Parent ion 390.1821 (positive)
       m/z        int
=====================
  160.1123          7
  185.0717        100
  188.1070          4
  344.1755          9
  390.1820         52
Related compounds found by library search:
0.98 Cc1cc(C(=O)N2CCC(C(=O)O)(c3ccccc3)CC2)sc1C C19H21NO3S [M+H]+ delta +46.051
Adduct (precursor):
[M+H]+
Candidate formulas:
C23H23N3O3 (+2.3 ppm), C18H32ClN3S2 (+5.7 ppm), C13H24ClF4N7 (+7.8 ppm), C15H30F2NO6P (-7.9 ppm); 91 CHNOPSFCl formulas within 10 ppm
Which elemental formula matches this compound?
C23H23N3O3
Elucidated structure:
N1(C(=O)c2ccc(-n3nccc3C)cc2)CCC(C(=O)O)(c2ccccc2)CC1
Substance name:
1-[4-(5-methyl-1H-pyrazol-1-yl)benzoyl]-4-phenylpiperidine-4-carboxylic acid
MS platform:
Bruker timsTOF Pro 2
Collision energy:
20 eV
CCS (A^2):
202.9
